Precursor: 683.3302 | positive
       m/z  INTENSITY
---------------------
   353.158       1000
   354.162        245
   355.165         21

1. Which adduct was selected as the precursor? [2M+Na]+
2. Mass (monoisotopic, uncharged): 330.1692
3. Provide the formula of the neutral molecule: C17H22N4O3
4. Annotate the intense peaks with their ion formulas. 353.158 C17H22N4NaO3+
5. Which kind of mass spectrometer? Bruker timsTOF Pro 2
6. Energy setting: 40 eV
7. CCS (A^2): 259.8
